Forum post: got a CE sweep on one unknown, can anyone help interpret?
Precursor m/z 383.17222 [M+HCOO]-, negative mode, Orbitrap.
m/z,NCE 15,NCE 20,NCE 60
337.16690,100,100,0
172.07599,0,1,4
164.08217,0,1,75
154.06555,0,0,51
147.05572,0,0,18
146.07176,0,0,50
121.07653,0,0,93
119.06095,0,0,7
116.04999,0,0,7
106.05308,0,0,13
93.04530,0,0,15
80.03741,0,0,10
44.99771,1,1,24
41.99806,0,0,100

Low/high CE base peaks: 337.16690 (C19H21N4O2-) / 41.99806 (CNO-).
Question: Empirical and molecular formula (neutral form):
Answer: C19H22N4O2
Question: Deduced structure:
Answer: O=C(NC(CO)Cc1c[nH]c2ccccc12)C1CCc2nccn2C1
